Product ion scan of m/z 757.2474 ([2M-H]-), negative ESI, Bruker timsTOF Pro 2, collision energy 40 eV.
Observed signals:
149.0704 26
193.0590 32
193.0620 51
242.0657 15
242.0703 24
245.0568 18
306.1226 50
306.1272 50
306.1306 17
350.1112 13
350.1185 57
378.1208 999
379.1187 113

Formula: C19H17N5O4
Precursor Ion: C38H33N10O8-
Fragments: 378.1208 C19H16N5O4-, 193.0620 C9H9N2O3-
Smiles: O=C(O)CNC(=O)c1ccc(NC(=O)c2cn(Cc3ccccc3)nn2)cc1
